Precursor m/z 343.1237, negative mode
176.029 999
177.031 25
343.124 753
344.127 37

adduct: [M-H]-
candidate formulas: C17H20N4O2S (+0.8 ppm), C14H21FN4O3S (-2.5 ppm), C18H21N2O3P (+5.8 ppm), C15H30Cl2O2S (-9.8 ppm); 72 CHNOPSFCl formulas within 10 ppm
formula: C17H20N4O2S
smiles: O=C(Nc1nnc(-c2ccccc2)s1)NC1(C2CCCCO2)CC1
name: 3-[1-(oxan-2-yl)cyclopropyl]-1-(5-phenyl-1,3,4-thiadiazol-2-yl)urea
instrument: Bruker timsTOF Pro 2
collision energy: 20 eV
ccs: 191.7
